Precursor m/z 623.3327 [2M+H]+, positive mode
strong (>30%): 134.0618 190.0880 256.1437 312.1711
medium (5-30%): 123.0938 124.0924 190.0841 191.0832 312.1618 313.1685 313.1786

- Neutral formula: C18H21N3O2
- MS2 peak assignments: 312.1711 C18H22N3O2+; 256.1437 C15H18N3O+; 191.0832 C10H11N2O2+; 190.0880 C11H12NO2+; 134.0618 C8H8NO+
- SMILES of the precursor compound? CCC(=O)N(C)c1ccccc1C(=O)NCc1ccncc1C
- MS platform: Bruker timsTOF Pro 2
- Energy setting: 20/40/60 eV combined
